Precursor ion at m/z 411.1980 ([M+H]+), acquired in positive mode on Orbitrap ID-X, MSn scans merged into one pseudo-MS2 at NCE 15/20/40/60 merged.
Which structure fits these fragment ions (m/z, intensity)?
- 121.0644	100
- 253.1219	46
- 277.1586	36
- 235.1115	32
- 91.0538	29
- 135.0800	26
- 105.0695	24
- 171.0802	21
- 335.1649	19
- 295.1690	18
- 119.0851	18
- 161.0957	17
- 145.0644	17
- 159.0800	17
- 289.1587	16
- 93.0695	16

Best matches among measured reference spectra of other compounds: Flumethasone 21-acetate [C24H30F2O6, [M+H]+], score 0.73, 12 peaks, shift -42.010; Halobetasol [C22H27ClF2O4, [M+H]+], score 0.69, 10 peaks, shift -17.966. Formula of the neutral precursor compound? C22H28F2O5. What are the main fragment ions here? 335.1649 C19H24FO4+, 253.1219 C17H17O2+, 161.0957 C11H13O+, 135.0800 C9H11O+, 121.0644 C8H9O+, 119.0851 C9H11+, 105.0695 C8H9+, 91.0538 C7H7+. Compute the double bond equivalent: 8. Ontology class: Steroids and steroid derivatives / Hydroxysteroids. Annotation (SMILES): CC1CC2C3CC(F)C4=CC(=O)C=CC4(C)C3(F)C(O)CC2(C)C1(O)C(=O)CO.
